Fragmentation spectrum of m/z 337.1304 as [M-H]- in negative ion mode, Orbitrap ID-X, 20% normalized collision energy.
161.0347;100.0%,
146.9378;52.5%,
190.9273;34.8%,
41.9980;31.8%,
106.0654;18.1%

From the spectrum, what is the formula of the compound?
C18H18N4O3
Resolved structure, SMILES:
Cc1cccc(NC(=O)NCCn2nc(-c3ccco3)ccc2=O)c1
